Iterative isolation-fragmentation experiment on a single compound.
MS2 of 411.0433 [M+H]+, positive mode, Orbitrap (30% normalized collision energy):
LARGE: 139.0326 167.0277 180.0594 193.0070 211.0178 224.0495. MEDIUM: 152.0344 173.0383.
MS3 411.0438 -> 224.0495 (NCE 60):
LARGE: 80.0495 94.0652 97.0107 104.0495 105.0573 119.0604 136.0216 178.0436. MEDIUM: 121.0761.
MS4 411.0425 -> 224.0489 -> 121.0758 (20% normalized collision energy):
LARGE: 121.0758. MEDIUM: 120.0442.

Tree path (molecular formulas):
C15H15N4O6S2+ -(C6H5NO4S)-> C9H10N3O2S+
Formula: C15H14N4O6S2
Smiles: Nc1nc(C(=CCC(=O)O)C(=O)NC2C(=O)N3C(C(=O)O)=CCSC23)cs1
Name: ceftibuten
